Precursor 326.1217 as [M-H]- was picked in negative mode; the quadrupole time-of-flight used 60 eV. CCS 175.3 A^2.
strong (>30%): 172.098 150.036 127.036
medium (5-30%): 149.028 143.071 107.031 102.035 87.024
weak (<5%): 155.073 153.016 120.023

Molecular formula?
C16H19F2NO4
What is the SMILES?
O=C(Cc1ccc(F)cc1F)NCC(C(=O)O)C1CCOCC1
Title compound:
3-[2-(2,4-difluorophenyl)acetamido]-2-(oxan-4-yl)propanoic acid
